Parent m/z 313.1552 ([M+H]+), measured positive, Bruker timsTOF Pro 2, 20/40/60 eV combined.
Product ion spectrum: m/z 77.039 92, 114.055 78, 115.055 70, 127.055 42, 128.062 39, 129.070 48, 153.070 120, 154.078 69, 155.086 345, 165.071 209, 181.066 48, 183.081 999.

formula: C18H20N2O3
smiles: CC(=O)NCCC(=O)NCc1ccccc1Oc1ccccc1
